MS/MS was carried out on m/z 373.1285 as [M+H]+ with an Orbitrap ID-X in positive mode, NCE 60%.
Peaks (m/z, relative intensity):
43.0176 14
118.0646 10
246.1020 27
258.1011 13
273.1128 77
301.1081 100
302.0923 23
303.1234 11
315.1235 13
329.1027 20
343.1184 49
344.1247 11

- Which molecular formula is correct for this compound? C21H16N4O3
- Elucidated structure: c1ccc(-n2nc(C)c3c(-c4ccco4)c4c(N)c(C(C)=O)oc4nc32)cc1
